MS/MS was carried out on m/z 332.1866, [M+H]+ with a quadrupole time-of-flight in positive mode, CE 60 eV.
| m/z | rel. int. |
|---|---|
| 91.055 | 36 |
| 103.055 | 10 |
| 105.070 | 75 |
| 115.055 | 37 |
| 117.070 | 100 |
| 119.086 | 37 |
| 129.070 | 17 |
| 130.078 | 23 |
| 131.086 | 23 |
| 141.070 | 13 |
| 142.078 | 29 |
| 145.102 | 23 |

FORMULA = C19H25NO4
SMILES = Cc1ccc(C2(C(=O)N3CCC(C(=O)O)CC3)CCOCC2)cc1
